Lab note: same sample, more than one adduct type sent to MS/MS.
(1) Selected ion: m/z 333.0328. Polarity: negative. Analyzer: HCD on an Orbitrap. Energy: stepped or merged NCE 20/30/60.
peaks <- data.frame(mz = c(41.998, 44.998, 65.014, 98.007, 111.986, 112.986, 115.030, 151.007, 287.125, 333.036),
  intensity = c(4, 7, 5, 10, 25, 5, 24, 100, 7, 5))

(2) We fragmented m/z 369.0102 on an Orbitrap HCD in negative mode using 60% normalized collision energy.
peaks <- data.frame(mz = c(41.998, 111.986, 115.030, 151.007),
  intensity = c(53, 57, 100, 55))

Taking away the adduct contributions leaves 334.0401 from 333.0328 as [M-H]-, 334.0408 from 369.0102 as [M+Cl]-.
formula	C13H11ClN6OS
fragments	from the [M+Cl]- precursor, 41.998 CNO-
smiles	Cc1ncc(CNC(=O)c2ccc(-n3cnnn3)cc2Cl)s1
